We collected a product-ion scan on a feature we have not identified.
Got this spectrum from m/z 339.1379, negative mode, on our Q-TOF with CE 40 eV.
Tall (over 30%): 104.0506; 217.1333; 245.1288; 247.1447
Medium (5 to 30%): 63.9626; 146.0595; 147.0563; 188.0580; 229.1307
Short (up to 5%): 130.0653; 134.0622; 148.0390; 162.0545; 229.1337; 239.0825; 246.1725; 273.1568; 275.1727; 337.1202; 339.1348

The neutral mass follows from [M-H]- as 339.1379 + 1.0073 = 340.1452 Da.
59 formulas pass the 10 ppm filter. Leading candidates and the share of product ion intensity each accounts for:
C16H24N2O4S -1.5 ppm, 100%
C14H18F2N6O2 -2.2 ppm, 96%
C16H21FN2O5 +5.1 ppm, 96%
Fragment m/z 63.9626 (O2S-) is derivable from C16H24N2O4S only; C14H18F2N6O2 lacks the atoms for it.
Fragments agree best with C16H24N2O4S, which has 6 rings plus double bonds and a -1.5 ppm error.
Sub-formulas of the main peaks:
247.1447 C14H19N2O2-, loss of C2H4O2S
245.1288 C14H17N2O2-, loss of C2H6O2S
217.1333 C13H17N2O-, loss of C3H6O3S
147.0563 C8H7N2O-, loss of C8H16O3S
104.0506 C7H6N-, loss of C9H17NO4S
Conclusion: 4-(1,1-dioxo-1lambda6,2-thiazolidin-2-yl)-N-(1-hydroxy-4-methylpentan-2-yl)benzamide, C16H24N2O4S, c1cc(C(=O)NC(CO)CC(C)C)ccc1N1CCCS1(=O)=O.
A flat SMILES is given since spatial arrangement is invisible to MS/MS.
